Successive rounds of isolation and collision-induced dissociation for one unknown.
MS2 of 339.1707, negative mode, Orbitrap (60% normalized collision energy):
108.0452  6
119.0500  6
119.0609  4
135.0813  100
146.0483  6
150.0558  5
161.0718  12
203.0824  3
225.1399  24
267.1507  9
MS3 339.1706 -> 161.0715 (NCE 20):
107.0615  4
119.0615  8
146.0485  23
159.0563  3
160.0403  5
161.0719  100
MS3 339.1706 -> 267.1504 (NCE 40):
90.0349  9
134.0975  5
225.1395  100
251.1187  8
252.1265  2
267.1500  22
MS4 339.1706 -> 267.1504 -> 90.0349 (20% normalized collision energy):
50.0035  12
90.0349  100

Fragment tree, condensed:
C20H23N2O3- -(C11H14O2)-> C9H9N2O-
C20H23N2O3- -(C3H4O2)-> C17H19N2O- -(C11H15NO)-> C6H4N-
{"adduct": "[M-H]-", "formula": "C20H24N2O3", "smiles": "CC(=O)Nc1cccc(NC(=O)C(C)Oc2ccc(C(C)C)cc2)c1"}
